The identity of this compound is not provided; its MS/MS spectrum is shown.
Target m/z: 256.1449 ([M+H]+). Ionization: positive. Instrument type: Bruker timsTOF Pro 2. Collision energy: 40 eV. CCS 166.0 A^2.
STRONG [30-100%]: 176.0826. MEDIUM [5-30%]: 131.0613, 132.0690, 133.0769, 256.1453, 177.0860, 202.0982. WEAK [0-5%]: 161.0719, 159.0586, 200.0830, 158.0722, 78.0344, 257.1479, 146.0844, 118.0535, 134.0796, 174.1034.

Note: [M+H]+ assumed; M = 256.1449 - 1.0073 = 255.1376 Da.
10 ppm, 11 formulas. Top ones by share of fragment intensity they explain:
C7H19ClFN7 +0.7 ppm, 16%
C15H17N3O +1.8 ppm, 93%
C12H18FN3O2 -2.7 ppm, 22%
C7H21N5O3S +4.4 ppm, 6%
C8H14FN9 +7.9 ppm, 36%
m/z 161.0719 cannot arise from C8H14FN9, but from C15H17N3O it is readily C9H9N2O+.
Record: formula C15H17N3O; mass accuracy +1.8 ppm; RDBE 9; chosen by fragment support.
Going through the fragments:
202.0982 C11H12N3O+, loss of C4H6
200.0830 C11H10N3O+, loss of C4H8
176.0826 C9H10N3O+, loss of C6H8
161.0719 C9H9N2O+, loss of C6H9N
133.0769 C8H9N2+, loss of C7H9NO
132.0690 C8H8N2+, loss of C7H10NO
131.0613 C8H7N2+, loss of C7H11NO
Structure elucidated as Cc1cnc2cc(C(=O)NC3CC4CC4C3)ccn12; its formula is C15H17N3O.
